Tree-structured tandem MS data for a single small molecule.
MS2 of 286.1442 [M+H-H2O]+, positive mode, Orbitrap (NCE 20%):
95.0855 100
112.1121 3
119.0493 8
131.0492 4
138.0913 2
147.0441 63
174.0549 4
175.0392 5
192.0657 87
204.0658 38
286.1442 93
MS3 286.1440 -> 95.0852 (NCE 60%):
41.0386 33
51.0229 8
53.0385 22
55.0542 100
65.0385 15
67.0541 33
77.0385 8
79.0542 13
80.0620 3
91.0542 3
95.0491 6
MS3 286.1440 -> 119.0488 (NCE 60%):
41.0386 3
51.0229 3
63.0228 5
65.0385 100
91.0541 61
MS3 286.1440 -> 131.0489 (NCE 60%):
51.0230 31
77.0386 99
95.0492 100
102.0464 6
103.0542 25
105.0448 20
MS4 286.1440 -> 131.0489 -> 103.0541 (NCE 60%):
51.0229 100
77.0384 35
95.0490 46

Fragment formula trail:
C17H20NO3+ -(C10H9NO3)-> C7H11+
C17H20NO3+ -(C9H13NO2)-> C8H7O+
C17H20NO3+ -(C8H13NO2)-> C9H7O+ -(CO)-> C8H7+
What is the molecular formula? C17H21NO4. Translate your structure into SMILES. O=C1OC(C(=O)NCC2(O)CCCCC2)Cc2ccccc21.
